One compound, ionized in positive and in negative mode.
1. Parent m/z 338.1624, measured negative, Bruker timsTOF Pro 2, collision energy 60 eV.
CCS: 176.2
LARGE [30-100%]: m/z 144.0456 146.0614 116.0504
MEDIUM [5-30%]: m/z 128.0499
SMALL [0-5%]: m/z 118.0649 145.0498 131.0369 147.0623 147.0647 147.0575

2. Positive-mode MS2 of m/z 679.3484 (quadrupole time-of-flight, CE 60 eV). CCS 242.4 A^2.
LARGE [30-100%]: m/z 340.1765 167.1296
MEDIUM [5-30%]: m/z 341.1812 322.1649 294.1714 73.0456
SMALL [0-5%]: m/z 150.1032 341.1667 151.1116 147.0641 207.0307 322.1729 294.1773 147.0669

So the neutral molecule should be 339.1697 from 338.1624 as [M-H]-; 339.1706 from 679.3484 as [2M+H]+.
- what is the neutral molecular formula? C18H21N5O2
- Fragment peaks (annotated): from the [M-H]- precursor, 146.0614 C9H8NO-; 144.0456 C9H6NO-; 128.0499 C9H6N-; 116.0504 C8H6N-
- SMILES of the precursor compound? C1C(=O)Nc2ccccc2C1C(=O)NCc1nnc2n1CCCCC2
